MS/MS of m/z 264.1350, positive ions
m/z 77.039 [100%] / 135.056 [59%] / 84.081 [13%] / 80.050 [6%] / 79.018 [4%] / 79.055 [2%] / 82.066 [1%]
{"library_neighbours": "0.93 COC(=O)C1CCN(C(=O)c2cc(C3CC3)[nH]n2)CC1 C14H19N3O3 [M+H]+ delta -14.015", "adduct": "[M+H]+", "formula": "C13H17N3O3", "smiles": "CC1(C(=O)O)CCN(C(=O)c2cc(C3CC3)[nH]n2)C1", "instrument": "Bruker timsTOF Pro 2", "collision_energy": "60 eV", "ccs": "160.9"}
